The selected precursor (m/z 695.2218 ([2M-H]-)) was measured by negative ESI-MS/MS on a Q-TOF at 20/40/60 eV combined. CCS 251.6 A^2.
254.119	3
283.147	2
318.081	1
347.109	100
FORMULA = C17H20N2O4S
GROUPS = amide; phenol; sulfonamide; benzene ring
SMILES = CNS(=O)(=O)c1cccc(C(C)NC(=O)c2ccc(C)c(O)c2)c1
